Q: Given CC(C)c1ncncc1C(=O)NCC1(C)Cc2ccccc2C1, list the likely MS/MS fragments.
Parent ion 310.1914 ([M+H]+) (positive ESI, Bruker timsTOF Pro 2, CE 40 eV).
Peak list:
s (> 30 %) | 149.0712 [C8H9N2O+]	145.1015 [C11H13+]
m (5–30 %) | 151.0870 [C8H11N2O+]	122.0605	121.0764 [C7H9N2+]	117.0703 [C9H9+]	96.0812 [C6H10N+]	94.0655 [C6H8N+]
